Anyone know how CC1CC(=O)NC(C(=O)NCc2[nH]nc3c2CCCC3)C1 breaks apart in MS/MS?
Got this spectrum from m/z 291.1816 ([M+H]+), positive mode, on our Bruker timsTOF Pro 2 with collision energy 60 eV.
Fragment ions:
| m/z | rel. int. | ion |
|---|---|---|
| 67.054 | 5 | C5H7+ |
| 69.034 | 14 | C4H5O+ |
| 77.039 | 5 | C6H5+ |
| 79.054 | 5 | C6H7+ |
| 80.050 | 8 | C5H6N+ |
| 81.045 | 3 | C4H5N2+ |
| 81.070 | 11 | C6H9+ |
| 91.054 | 9 |  |
| 93.058 | 4 | C6H7N+ |
| 94.065 | 4 | C6H8N+ |
| 106.066 | 3 | C7H8N+ |
| 107.061 | 76 | C6H7N2+ |
| 108.081 | 10 | C7H10N+ |
| 112.076 | 3 | C6H10NO+ |
| 118.065 | 3 | C8H8N+ |
| 135.092 | 100 | C8H11N2+ |
Collision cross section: 176.9
